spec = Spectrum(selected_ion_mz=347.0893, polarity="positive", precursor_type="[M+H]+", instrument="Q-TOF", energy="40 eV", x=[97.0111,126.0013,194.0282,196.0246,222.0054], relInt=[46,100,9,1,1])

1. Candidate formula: C17H18N2O2S2
2. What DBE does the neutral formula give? 10
3. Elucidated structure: O=C(Nc1ccc(C(=O)N(Cc2ccsc2)C2CC2)s1)C1CC1
4. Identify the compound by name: 5-cyclopropaneamido-N-cyclopropyl-N-[(thiophen-3-yl)methyl]thiophene-2-carboxamide
